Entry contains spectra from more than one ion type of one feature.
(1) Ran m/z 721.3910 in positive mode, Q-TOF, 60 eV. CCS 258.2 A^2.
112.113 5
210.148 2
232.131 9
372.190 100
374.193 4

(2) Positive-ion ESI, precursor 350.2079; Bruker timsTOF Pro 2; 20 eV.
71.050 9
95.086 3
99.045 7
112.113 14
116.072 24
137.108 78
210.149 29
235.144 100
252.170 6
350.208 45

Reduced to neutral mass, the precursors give 349.2009 from 721.3910 as [2M+Na]+; 349.2006 from 350.2079 as [M+H]+.
Formula	C18H27N3O4
Fragments	from the [M+H]+ precursor, 235.144 C13H19N2O2+, 210.149 C12H20NO2+, 137.108 C8H13N2+, 116.072 C5H10NO2+, 112.113 C7H14N+
Smiles	O=C(NC1(c2noc(C3CCOC3)n2)CCCCCC1)C1CCCO1
